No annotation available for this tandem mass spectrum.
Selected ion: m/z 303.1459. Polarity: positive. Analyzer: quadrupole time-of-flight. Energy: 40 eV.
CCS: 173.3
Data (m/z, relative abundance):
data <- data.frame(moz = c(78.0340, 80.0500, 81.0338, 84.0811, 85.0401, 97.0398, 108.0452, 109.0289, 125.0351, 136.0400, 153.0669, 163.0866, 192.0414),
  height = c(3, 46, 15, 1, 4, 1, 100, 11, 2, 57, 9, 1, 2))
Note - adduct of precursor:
[M+H]+
Give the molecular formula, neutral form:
C15H18N4O3
Proposed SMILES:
O=C(NC1CCCC1Oc1cn[nH]c1)c1ocnc1C1CC1
